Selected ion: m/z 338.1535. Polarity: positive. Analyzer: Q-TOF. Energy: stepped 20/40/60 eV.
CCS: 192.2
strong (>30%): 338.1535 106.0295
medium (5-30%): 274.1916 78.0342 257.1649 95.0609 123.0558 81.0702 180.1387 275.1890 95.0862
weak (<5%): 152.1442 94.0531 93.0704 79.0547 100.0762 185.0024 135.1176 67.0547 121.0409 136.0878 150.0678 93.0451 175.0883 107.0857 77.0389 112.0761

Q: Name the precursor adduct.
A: [M+H]+
Q: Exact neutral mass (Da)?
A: 337.1460
Q: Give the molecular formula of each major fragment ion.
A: 257.1649 C16H21N2O+; 180.1387 C11H18NO+; 106.0295 C6H4NO+; 81.0702 C6H9+; 78.0342 C5H4N+
Q: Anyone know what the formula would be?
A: C16H23N3O3S
Q: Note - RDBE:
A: 7
Q: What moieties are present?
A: amide, sulfonamide, pyridine, pyrrolidine
Q: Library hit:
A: 4-[3-(cyclopentylmethyl)pyrrolidine-1-carbonyl]pyridine-2-sulfonamide
Q: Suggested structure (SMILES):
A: NS(=O)(=O)c1cc(C(=O)N2CCC(CC3CCCC3)C2)ccn1
